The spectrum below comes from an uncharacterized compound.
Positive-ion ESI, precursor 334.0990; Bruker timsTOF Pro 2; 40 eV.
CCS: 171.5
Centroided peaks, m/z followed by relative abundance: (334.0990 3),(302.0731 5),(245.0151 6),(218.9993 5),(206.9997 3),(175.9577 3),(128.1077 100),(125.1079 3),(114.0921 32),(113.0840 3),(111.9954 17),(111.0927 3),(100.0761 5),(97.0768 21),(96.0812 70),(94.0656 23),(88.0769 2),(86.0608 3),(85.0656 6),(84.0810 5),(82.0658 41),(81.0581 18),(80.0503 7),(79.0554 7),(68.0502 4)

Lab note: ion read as [M+H]+, so M = 334.0990 - 1.0073 = 333.0917 Da.
10 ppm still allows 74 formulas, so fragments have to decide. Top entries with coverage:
C11H14ClF2N7O +0.2 ppm, 95%
C10H14F2N7O2P +0.8 ppm, 95%
C13H20ClN3O3S +1.0 ppm, 97%
C12H20N3O4PS +1.5 ppm, 97%
Spectrum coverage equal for C13H20ClN3O3S and C12H20N3O4PS. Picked C13H20ClN3O3S, +1.0 ppm, RDBE 5.
Interpretation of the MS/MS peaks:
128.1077 C7H14NO+, loss of C6H7ClN2O2S
114.0921 C6H12NO+, loss of C7H9ClN2O2S
96.0812 C6H10N+, loss of C7H11ClN2O3S
94.0656 C6H8N+, loss of C7H13ClN2O3S
82.0658 C5H8N+, loss of C8H13ClN2O3S
Assign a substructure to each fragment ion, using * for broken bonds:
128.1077 *CC1CC(OC)CN1C
114.0921 *C1CC(OC)CN1C
96.0812 *CC1CC(*)CN1C
94.0656 *CC1CC(*)CN1C
Result: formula C13H20ClN3O3S, SMILES COC1CC(CN(C)S(=O)(=O)c2cncc(Cl)c2)N(C)C1
